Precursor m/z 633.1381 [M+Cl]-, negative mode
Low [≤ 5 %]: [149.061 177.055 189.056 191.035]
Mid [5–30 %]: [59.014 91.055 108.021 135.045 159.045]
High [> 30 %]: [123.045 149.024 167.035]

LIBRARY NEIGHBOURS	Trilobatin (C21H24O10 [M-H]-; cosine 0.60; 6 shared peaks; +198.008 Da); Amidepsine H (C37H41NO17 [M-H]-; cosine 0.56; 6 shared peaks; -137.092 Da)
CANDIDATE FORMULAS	C30H30O13 (+0.1 ppm), C31H29ClF2N2O6 (+0.8 ppm), C26H38Cl2F6S2 (-1.5 ppm), C28H27FN4O10 (-4.0 ppm); 443 CHNOPSFCl formulas within 5 ppm
FORMULA	C30H30O13
PRECURSOR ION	C30H30ClO13-
FRAGMENTS	167.035 C8H7O4-; 159.045 C10H7O2-; 149.024 C8H5O3-; 135.045 C8H7O2-; 123.045 C7H7O2-; 108.021 C6H4O2-; 91.055 C7H7-; 59.014 C2H3O2-
NP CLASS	Shikimates and Phenylpropanoids; Phenylethanoids (C6-C2); Phenylethanoids
SMILES	O=C1C=CC(O)(CC(=O)OCC2OC(OC(=O)CC3(O)C=CC(=O)C=C3)C(OC(=O)Cc3ccccc3)C(O)C2O)C=C1
NAME	Jacaglabroside b
INSTRUMENT	Orbitrap ID-X
COLLISION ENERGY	NCE 30
